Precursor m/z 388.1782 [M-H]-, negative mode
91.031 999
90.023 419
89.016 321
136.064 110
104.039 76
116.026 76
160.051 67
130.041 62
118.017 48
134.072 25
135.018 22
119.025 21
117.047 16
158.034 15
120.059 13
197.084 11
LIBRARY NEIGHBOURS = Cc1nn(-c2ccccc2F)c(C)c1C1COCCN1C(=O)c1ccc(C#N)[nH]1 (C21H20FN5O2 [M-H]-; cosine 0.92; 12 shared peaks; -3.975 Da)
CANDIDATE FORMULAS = C22H23N5O2 (+0.8 ppm), C11H26ClF2N9O2 (-2.9 ppm), C21H28ClN3O2 (-3.9 ppm), C17H29ClFN5S (+9.9 ppm); 76 CHNOPSFCl formulas within 10 ppm
FORMULA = C22H23N5O2
PRECURSOR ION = C22H22N5O2-
SMILES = Cc1nn(Cc2ccccc2)c(C)c1C1COCCN1C(=O)c1ccc(C#N)[nH]1
INSTRUMENT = Bruker timsTOF Pro 2
COLLISION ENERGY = 60 eV
CCS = 198.7
